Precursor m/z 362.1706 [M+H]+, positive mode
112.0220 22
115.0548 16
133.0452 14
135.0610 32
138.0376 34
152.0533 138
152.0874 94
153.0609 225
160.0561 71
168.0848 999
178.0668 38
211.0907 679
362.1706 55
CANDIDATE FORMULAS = C24H21F2N (-2.4 ppm), C19H24FN3OS (+2.5 ppm), C11H23N9O3S (-3.1 ppm), C20H25FNO2P (+7.3 ppm); 67 CHNOPSFCl formulas within 10 ppm
FORMULA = C19H24FN3OS
FRAGMENTS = 211.0907 C10H15N2OS+, 153.0609 C8H11NS+, 152.0533 C8H10NS+
GROUPS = urea; benzene ring; thiazole; aryl fluoride
SMILES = CC(NC(=O)N1CCc2cc(F)ccc2C1)c1nc(C(C)(C)C)cs1
NAME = N-[1-(4-tert-butyl-1,3-thiazol-2-yl)ethyl]-6-fluoro-1,2,3,4-tetrahydroisoquinoline-2-carboxamide
INSTRUMENT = Bruker timsTOF Pro 2
COLLISION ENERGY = 20/40/60 eV combined
CCS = 190.4
